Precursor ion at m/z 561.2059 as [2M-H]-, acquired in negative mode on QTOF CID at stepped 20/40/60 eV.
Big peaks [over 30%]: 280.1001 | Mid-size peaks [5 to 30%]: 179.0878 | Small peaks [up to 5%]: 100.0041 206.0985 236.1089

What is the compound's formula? C14H16FNO4. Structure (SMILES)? O=C(O)CNC(=O)C1(c2cccc(F)c2)CCOCC1.
